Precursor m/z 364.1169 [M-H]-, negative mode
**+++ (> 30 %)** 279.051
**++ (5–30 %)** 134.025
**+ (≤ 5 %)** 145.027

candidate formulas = C19H18F3NO3 (+0.8 ppm), C9H16F5N7O3 (+1.9 ppm), C15H17F2N7S (+2.1 ppm), C14H19ClF3N5O (+3.2 ppm), C14H27ClF3NS2 (+4.4 ppm); 48 CHNOPSFCl formulas within 5 ppm
formula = C19H18F3NO3
fragments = 279.051 C14H8F3NO2-; 134.025 C7H4NO2-
rdbe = 10
smiles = C1CCC(COc2ccc(NC(=O)c3cccc(C(F)(F)F)c3)cc2)O1
name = N-[4-(tetrahydro-2-furanylmethoxy)phenyl]-3-(trifluoromethyl)benzamide
instrument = Orbitrap ID-X
collision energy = NCE 45%
